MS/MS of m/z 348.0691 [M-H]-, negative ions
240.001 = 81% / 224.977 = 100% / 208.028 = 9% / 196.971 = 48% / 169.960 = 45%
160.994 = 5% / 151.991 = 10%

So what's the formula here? C15H16ClN5OS
Which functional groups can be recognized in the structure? methoxy, thioether, benzene ring, pyrazole, aryl chloride
Candidate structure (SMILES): COc1ccc(Cl)cc1-c1nnc(SCCc2ccnn2C)[nH]1
Instrument: Bruker timsTOF Pro 2
Which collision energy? 40 eV
CCS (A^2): 182.4
